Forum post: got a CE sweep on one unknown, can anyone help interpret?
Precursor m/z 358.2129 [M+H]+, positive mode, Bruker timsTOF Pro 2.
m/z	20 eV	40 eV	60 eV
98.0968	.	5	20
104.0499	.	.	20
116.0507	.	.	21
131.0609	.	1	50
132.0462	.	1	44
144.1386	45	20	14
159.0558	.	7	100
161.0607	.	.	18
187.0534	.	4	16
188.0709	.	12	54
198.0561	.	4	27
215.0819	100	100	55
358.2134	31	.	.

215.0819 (C12H11N2O2+) rules the low-energy spectrum, and 159.0558 (C9H7N2O+) rules the high-energy one.
MS2 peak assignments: 215.0819 C12H11N2O2+, 198.0561 C12H8NO2+, 159.0558 C9H7N2O+, 144.1386 C8H18NO+, 131.0609 C8H7N2+, 98.0968 C6H12N+
Formula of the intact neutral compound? C20H27N3O3
Compound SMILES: CCOCC1CCCN(Cc2c[nH]nc2-c2ccc3c(c2)OCCO3)C1
Compound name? 1-{[3-(2,3-dihydro-1,4-benzodioxin-6-yl)-1H-pyrazol-4-yl]methyl}-3-(ethoxymethyl)piperidine
